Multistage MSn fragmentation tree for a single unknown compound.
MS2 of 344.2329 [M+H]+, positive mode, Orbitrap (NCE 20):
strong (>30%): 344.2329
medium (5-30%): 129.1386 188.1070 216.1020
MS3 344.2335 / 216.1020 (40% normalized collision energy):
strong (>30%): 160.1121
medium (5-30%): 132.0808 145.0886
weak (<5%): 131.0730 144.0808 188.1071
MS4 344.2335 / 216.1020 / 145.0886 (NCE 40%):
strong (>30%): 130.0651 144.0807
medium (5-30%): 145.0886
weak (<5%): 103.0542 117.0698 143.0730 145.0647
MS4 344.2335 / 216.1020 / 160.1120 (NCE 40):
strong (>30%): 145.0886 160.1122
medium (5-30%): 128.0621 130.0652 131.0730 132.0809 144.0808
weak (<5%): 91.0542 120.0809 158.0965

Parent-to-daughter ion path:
C20H30N3O2+, minus C7H16N2 gives C13H14NO2+, minus C3H3O2 gives C10H11N+
C20H30N3O2+, minus C7H16N2 gives C13H14NO2+, minus C2O2 gives C11H14N+
FORMULA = C20H29N3O2
CLASS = Organic acids and derivatives > Carboxylic acids and derivatives > Amino acids, peptides, and analogues
SMILES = CCCN1CCN(C(=O)CN2C(=O)C(C)(C)c3cc(C)ccc32)CC1
NAME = 3,3,5-TRIMETHYL-1-[2-OXO-2-(4-PROPYLPIPERAZIN-1-YL)ETHYL]-2,3-DIHYDRO-1H-INDOL-2-ONE
